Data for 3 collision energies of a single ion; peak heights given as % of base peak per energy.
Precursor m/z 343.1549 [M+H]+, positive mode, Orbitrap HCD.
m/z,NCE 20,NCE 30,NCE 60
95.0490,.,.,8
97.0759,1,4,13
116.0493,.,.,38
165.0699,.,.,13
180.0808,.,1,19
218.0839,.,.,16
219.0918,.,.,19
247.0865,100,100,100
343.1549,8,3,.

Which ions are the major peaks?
247.0865 C16H11N2O+, 219.0918 C15H11N2+, 218.0839 C15H10N2+, 97.0759 C5H9N2+
Give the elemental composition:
C21H18N4O
In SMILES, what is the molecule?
Cc1cc(C)n(C(=O)c2cnn(-c3ccccc3)c2-c2ccccc2)n1
